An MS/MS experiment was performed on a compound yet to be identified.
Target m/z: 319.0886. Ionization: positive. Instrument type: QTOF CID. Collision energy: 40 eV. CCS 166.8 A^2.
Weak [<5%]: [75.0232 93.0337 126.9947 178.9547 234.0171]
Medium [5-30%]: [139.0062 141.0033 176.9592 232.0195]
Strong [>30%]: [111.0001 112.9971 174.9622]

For [M+H]+ the neutral molecule weighs 319.0886 - 1.0073 = 318.0813.
76 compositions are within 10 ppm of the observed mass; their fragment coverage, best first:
C11H18N4O3S2 -2.2 ppm, 89%
C10H13F2N6O2P +2.4 ppm, 89%
C11H15FN4O4S +4.8 ppm, 89%
C13H19ClN2O3S +2.6 ppm, 87%
Candidates C13H19ClN2O3S and C11H18N4O3S2 share identical fragment coverage; final call C13H19ClN2O3S (+2.6 ppm, RDBE 5).
Fragment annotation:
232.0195 C9H11ClNO2S+, loss of C4H9NO
174.9622 C6H4ClO2S+, loss of C7H16N2O
111.0001 C6H4Cl+, loss of C7H16N2O3S
75.0232 C6H3+, loss of C7H17ClN2O3S
Putative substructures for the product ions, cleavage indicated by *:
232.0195 *CN(CC)S(=O)(=O)c1ccccc1Cl
174.9622 *S(=O)(=O)c1ccccc1Cl
111.0001 *c1ccccc1Cl
75.0232 *c1ccccc1*
What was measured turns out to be CCN(CC(=O)NC(C)C)S(=O)(=O)c1ccccc1Cl, i.e. C13H19ClN2O3S.
